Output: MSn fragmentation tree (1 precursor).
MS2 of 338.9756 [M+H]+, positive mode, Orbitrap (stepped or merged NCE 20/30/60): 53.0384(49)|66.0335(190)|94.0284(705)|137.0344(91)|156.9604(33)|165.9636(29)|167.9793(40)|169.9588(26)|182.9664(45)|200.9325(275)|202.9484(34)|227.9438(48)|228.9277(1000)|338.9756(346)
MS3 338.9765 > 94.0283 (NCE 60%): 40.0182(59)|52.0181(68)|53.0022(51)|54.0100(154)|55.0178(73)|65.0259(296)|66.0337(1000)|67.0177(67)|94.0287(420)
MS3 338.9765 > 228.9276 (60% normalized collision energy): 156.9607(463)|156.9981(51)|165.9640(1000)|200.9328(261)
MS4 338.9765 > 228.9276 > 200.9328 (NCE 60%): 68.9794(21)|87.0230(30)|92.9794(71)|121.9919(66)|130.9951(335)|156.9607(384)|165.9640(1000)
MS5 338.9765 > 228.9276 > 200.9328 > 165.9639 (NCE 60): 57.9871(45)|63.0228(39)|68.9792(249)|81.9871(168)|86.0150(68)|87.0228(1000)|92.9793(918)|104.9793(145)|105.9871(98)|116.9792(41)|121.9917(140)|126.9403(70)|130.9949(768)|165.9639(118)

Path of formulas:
C14H9Cl2N2O2S+ -(C9H5Cl2NOS)-> C5H4NO+
C14H9Cl2N2O2S+ -(C5H6N2O)-> C9H3Cl2OS+ -(CO)-> C8H3Cl2S+ -(Cl)-> C8H3ClS+
Suggest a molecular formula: C14H8Cl2N2O2S
Any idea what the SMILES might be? O=C(NN=Cc1ccoc1)c1sc2cccc(Cl)c2c1Cl
Which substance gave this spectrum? 3,4-dichloro-N'-(3-furylmethylene)-1-benzothiophene-2-carbohydrazide
